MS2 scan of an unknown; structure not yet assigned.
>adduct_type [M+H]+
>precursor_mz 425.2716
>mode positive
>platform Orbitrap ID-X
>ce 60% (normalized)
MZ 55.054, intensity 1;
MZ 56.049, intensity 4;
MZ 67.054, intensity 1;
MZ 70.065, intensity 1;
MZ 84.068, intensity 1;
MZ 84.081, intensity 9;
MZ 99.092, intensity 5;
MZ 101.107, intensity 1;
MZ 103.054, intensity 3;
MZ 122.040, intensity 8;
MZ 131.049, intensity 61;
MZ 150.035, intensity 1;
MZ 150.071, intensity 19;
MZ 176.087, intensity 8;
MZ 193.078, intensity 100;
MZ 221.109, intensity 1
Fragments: 193.078 C10H10FN2O+, 176.087 C11H11FN+, 150.071 C9H9FN+, 131.049 C9H7O+, 84.081 C5H10N+
Diagnostic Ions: 84.081 = tetrahydropyridinium (piperidine type)
Formula: C25H33FN4O
Rdbe: 11
Groups: amide; secondary amine; tertiary amine; aniline nitrogen; benzene ring; piperidine; piperazine
Name: Camicinal
Smiles: CC1CN(Cc2ccc(CC(=O)N3CCC(Nc4cccc(F)c4)CC3)cc2)CCN1
